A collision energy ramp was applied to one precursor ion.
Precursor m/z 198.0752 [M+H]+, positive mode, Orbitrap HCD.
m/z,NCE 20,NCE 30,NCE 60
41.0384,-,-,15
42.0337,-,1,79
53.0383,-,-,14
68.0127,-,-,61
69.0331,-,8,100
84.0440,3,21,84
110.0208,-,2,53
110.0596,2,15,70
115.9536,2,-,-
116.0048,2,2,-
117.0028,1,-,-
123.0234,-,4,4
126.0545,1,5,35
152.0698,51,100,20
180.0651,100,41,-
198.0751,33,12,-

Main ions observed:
180.0651 C9H10NO3+; 152.0698 C8H10NO2+; 126.0545 C6H8NO2+; 110.0596 C6H8NO+; 84.0440 C4H6NO+; 41.0384 C3H5+
Q: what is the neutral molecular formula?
C9H11NO4
Suggested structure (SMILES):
Cc1cc(O)cc(=O)n1C(C)C(=O)O
